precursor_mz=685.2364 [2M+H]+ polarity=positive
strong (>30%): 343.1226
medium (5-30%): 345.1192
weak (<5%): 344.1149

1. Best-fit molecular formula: C17H18N4O2S
2. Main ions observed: 343.1226 C17H19N4O2S+
3. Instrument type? Bruker timsTOF Pro 2
4. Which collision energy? 20 eV
5. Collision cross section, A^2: 248.8
